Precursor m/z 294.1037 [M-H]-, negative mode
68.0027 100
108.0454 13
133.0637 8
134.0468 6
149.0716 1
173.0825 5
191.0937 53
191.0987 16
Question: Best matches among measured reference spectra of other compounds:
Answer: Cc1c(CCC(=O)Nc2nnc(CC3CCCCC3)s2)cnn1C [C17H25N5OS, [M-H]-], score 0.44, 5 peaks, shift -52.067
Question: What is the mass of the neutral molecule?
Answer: 295.1103
Question: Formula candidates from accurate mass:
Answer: C12H17N5O2S (+2.3 ppm), C7H12F3N9O (-2.4 ppm), C11H19ClF5N (-5.6 ppm), C6H17ClF3N7O (-8.6 ppm), C15H19FNO2P (-9.4 ppm); 30 CHNOPSFCl formulas within 10 ppm
Question: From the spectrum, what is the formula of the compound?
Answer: C12H17N5O2S
Question: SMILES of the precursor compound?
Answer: COCc1nsc(NC(=O)Cc2c(C)nn(C)c2C)n1
Question: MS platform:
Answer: Bruker timsTOF Pro 2
Question: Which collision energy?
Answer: 60 eV
Question: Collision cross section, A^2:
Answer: 174.7
